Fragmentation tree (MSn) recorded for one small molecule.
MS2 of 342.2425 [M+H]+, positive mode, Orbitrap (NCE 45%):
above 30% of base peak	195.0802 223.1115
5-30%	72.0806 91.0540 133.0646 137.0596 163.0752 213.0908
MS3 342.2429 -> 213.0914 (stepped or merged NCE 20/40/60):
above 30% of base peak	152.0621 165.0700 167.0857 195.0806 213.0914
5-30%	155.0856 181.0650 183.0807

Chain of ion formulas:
C22H32NO2+ -(C8H19N)-> C14H13O2+
Formula	C22H31NO2
Smiles	c1ccc(C(CCN(C(C)C)C(C)C)c2cc(CO)ccc2O)cc1
Name	Desfesoterodine
